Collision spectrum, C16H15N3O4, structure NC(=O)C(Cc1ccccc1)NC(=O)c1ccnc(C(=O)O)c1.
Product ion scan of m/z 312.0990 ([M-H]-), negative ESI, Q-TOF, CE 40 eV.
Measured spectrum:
peak 78.0349 / 18 <C5H4N->, peak 91.0554 / 5 <C7H7->, peak 98.0122 / 10 <C3H2N2O2->, peak 116.0496 / 3 <C8H6N->, peak 121.0403 / 100 <C6H5N2O->, peak 133.0402 / 6 <C7H5N2O->, peak 134.0480 / 4, peak 146.0582 / 4, peak 159.0433 / 7 <C10H7O2->, peak 177.0544 / 84, peak 223.0878 / 3 <C14H11N2O->, peak 268.1086 / 6 <C15H14N3O2->
